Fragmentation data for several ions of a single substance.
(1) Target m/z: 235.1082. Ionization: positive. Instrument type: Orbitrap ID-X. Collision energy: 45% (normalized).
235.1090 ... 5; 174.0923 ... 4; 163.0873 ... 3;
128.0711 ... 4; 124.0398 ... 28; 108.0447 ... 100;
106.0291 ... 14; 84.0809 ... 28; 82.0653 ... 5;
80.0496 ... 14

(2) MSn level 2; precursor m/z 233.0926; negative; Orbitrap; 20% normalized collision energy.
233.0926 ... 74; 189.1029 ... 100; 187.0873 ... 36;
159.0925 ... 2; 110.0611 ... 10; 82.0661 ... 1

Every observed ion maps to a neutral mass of 234.1009 from 235.1082 as [M+H]+; 234.0999 from 233.0926 as [M-H]-.
formula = C12H14N2O3
fragments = from the [M-H]- precursor, 189.1029 C11H13N2O-, 187.0873 C11H11N2O-, 110.0611 C6H8NO-
smiles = O=C(O)C1CCCCN1C(=O)c1cccnc1
